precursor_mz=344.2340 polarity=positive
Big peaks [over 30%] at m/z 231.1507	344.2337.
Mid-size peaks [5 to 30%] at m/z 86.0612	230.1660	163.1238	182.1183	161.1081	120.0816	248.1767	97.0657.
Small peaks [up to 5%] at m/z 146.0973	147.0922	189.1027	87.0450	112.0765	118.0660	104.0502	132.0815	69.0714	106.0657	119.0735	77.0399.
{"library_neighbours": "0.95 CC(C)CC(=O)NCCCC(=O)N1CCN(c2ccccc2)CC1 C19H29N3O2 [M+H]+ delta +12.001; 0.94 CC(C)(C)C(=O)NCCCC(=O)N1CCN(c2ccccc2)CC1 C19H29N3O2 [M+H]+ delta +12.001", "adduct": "[M+H]+", "neutral_mass": "343.2260", "formula": "C20H29N3O2", "fragments": "231.1507 C14H19N2O+, 230.1660 C14H20N3+, 86.0612 C4H8NO+", "rdbe": "8", "groups": "amide, aniline nitrogen, benzene ring, piperazine", "smiles": "O=C(NCCCC(=O)N1CCN(c2ccccc2)CC1)C1CCCC1", "instrument": "Bruker timsTOF Pro 2", "collision_energy": "20/40/60 eV combined", "ccs": "185.3"}
